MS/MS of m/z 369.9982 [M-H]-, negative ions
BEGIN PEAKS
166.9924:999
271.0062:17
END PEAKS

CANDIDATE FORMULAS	C9H13ClF3NO7S (+0.4 ppm), C13H7F6NO3S (+1.1 ppm), C14H3F2N7O2S (+4.8 ppm); 74 CHNOPSFCl formulas within 5 ppm
FORMULA	C13H7F6NO3S
SMILES	COc1ccc(NS(=O)(=O)c2c(F)c(F)c(F)c(F)c2F)cc1F
NAME	Batabulin
INSTRUMENT	Orbitrap ID-X
COLLISION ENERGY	NCE 60
